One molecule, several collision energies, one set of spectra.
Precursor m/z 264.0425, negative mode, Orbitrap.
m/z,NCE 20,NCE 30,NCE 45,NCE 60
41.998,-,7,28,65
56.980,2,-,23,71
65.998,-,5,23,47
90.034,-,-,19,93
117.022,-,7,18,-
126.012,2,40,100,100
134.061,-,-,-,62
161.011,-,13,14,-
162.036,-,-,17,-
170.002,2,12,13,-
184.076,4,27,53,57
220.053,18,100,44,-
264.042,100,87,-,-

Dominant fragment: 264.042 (C13H11ClNO3-) at low energy, 126.012 (C6H5ClN-) at high energy.
{"adduct": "[M-H]-", "fragments": "220.053 C12H11ClNO-; 184.076 C12H10NO-; 170.002 C7H5ClNO2-; 134.061 C8H8NO-; 126.012 C6H5ClN-; 117.022 C7H3NO-; 90.034 C6H4N-; 41.998 CNO-", "formula": "C13H12ClNO3", "smiles": "O=C(O)c1ccc(NC(=O)C2CC=CC2)cc1Cl"}
